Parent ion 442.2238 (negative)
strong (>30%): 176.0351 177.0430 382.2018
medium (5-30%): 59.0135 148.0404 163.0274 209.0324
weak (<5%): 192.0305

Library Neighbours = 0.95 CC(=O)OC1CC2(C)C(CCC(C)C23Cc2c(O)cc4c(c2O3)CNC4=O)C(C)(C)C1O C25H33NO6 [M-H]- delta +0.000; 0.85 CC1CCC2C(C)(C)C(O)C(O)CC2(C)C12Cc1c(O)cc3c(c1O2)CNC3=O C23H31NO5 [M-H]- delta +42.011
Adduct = [M-H]-
Formula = C25H33NO6
Fragments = 382.2018 C23H28NO4-; 177.0430 C9H7NO3-; 176.0351 C9H6NO3-; 163.0274 C8H5NO3-; 148.0404 C8H6NO2-; 59.0135 C2H3O2-
Class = Organoheterocyclic compounds > Isoindoles and derivatives > Isoindoles
Groups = ester, lactam, phenol, alcohol, benzene ring
Name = Chartarlactam K
Smiles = C12CCC(C)C3(Cc4c(O)cc5c(c4O3)CNC5=O)C1(C)CC(O)C(OC(C)=O)C2(C)C
Reported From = Stachybotrys chartarum
Instrument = Orbitrap ID-X
Collision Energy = NCE 60
